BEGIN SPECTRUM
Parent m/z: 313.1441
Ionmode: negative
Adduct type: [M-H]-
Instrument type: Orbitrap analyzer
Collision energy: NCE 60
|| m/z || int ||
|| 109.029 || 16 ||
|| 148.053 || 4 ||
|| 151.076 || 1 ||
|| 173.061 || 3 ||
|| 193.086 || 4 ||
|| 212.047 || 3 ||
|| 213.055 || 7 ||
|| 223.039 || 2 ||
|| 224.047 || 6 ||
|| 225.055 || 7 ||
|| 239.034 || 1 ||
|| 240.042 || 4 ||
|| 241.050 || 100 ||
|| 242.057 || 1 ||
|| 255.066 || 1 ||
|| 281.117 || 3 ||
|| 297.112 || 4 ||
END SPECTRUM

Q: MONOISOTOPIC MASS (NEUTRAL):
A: 314.1518
Q: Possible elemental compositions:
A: C9H20F2N6O4 (-0.1 ppm), C19H22O4 (-1.4 ppm), C12H19FN6O3 (+3.5 ppm), C9H24Cl2N8 (+4.1 ppm); 18 CHNOPSFCl formulas within 5 ppm
Q: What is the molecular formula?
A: C19H22O4
Q: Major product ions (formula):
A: 297.112 C18H17O4-, 241.050 C14H9O4-, 240.042 C14H8O4-, 225.055 C14H9O3-, 224.047 C14H8O3-, 213.055 C13H9O3-, 148.053 C9H8O2-, 109.029 C6H5O2-
Q: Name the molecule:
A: (+)-(7'S,8S,8'S)-3',4,4'-trihydroxy-5-methoxy-2,7'-cyclolignan
Q: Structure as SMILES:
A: COc1cc2c(cc1O)C(c1ccc(O)c(O)c1)C(C)C(C)C2
Q: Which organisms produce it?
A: Machilus robusta
